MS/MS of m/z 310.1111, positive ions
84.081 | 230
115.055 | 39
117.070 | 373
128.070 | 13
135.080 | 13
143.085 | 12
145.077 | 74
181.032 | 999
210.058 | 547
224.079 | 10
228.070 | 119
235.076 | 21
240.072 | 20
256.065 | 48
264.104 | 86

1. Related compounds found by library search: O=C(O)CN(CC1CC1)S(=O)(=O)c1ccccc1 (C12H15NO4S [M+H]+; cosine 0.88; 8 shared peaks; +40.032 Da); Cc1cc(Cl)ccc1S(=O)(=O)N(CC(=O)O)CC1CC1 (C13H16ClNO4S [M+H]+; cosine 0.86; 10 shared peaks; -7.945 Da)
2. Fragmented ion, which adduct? [M+H]+
3. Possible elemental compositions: C15H19NO4S (+1.1 ppm), C17H21Cl2N (-4.1 ppm), C9H20N5O3PS (+4.5 ppm), C12H21Cl2N3O2 (+8.9 ppm), C13H18F3NO2S (+9.0 ppm); 43 CHNOPSFCl formulas within 10 ppm
4. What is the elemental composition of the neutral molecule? C15H19NO4S
5. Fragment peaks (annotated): 210.058 C10H12NO2S+; 181.032 C9H9O2S+; 117.070 C9H9+
6. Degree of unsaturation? 7
7. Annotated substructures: carboxylic acid, sulfonamide, benzene ring
8. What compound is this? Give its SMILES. c12cc(S(=O)(=O)N(CC(=O)O)C3CCC3)ccc1CCC2
9. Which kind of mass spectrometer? Bruker timsTOF Pro 2
10. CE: 20 eV
11. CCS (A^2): 165.8
